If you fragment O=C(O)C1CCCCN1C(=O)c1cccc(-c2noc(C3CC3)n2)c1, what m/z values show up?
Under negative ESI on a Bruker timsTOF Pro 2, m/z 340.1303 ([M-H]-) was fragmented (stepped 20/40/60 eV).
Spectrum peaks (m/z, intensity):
340.129 100% (C18H18N3O4-); 226.098 88% (C13H12N3O-); 296.141 39% (C17H18N3O2-); 109.041 22% (C5H5N2O-); 199.086 11%; 201.103 9%; 228.111 4%; 227.107 2%
